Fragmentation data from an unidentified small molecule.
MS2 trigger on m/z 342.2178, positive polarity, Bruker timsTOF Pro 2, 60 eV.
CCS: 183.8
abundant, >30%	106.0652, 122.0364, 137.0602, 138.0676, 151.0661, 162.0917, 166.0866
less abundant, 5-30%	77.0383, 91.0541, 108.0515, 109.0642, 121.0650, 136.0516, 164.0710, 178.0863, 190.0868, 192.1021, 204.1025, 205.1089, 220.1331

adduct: [M+H]+
formula: C20H27N3O2
smiles: n1ccccc1C(C)NC1CCN(c2cc(OC)cc(OC)c2)CC1
